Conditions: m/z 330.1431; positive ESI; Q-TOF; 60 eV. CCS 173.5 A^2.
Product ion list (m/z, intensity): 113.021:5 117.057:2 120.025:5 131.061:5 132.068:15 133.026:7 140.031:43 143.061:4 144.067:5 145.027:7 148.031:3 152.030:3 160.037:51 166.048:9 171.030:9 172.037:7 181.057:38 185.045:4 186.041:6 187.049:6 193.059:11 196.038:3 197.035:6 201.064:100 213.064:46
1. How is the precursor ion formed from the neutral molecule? [M+H]+
2. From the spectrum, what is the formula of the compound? C15H18F3N3O2
3. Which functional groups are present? alcohol; secondary amine; benzene ring; imidazole; trifluoromethyl
4. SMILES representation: Cn1c(CNCC2(CO)COC2)nc2cc(C(F)(F)F)ccc21
